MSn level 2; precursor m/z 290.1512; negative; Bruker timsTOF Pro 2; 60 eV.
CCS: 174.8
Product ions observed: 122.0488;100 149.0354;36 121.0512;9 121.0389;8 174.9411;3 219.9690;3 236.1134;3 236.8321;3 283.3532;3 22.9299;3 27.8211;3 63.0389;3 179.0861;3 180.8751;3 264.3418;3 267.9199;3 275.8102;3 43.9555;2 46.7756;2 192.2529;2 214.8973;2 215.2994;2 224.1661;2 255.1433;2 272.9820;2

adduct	[M-H]-
candidate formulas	C15H21N3O3 (+0.6 ppm), C13H23F2N3S (+1.4 ppm), C8H21N9OS (-1.7 ppm), C13H20F3N3O (+9.0 ppm); 15 CHNOPSFCl formulas within 10 ppm
formula	C15H21N3O3
groups	amide, lactam, methoxy, pyridine
smiles	COc1ccc(NC(=O)CC2CCCCNC2=O)c(C)n1
